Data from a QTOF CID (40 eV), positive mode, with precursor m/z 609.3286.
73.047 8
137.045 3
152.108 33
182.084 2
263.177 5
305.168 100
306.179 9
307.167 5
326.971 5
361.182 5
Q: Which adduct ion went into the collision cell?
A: [2M+H]+
Q: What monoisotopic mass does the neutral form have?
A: 304.1609
Q: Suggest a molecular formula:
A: C17H24N2OS
Q: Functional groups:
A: amide; secondary amine; thioether; benzene ring; piperidine; pyrrolidine
Q: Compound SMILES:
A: CSc1ccc(CNC(=O)CC2CC3CCC(C2)N3)cc1
